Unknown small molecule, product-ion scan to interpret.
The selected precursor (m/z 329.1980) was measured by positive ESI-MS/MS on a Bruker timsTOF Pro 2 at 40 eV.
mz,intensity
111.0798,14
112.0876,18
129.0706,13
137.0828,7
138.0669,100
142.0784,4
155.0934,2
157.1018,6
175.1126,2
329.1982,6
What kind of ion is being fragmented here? [M+H]+. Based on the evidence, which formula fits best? C18H24N4O2. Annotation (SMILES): CCC1(CNC(=O)c2c(C)nn(C)c2N)OCCc2ccccc21.
